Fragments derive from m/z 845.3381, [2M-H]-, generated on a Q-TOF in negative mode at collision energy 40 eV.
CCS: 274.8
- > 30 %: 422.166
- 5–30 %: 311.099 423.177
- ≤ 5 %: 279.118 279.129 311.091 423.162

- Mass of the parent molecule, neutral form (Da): 423.1729
- Give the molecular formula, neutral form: C22H25N5O2S
- Canonical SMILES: n1c2nc(SCC3CCC(=O)NC3)n3c(c-2c(=O)n1-c1ccccc1)CCCCC3
